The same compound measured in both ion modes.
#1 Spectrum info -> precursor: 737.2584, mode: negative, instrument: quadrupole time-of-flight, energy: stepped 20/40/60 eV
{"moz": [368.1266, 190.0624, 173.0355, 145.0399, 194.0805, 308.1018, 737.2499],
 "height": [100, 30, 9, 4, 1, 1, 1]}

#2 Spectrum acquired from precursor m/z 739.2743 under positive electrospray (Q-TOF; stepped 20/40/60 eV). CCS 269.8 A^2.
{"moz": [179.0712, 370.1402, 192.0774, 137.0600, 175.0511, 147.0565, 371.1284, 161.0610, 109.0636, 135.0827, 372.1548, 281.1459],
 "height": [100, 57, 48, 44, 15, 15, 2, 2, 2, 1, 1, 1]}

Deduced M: 369.1328 from 737.2584 as [2M-H]-; 369.1335 from 739.2743 as [2M+H]+.
Question: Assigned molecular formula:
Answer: C19H19N3O5
Question: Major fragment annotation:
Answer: from the [2M+H]+ precursor, 370.1402 C19H20N3O5+, 192.0774 C9H10N3O2+, 179.0712 C10H11O3+, 175.0511 C9H7N2O2+, 137.0600 C8H9O2+
Question: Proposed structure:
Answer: COc1ccc(C(CC(=O)O)NC(=O)Cn2c(=O)[nH]c3ccccc32)cc1
